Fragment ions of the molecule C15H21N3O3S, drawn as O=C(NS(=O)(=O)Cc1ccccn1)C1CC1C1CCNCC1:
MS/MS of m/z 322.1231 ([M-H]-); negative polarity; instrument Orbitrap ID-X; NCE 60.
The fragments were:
mz,norm. int.,assignment
41.998,100,CNO-
77.965,17,NO2S-
79.957,8,O3S-
167.118,4,C9H15N2O-
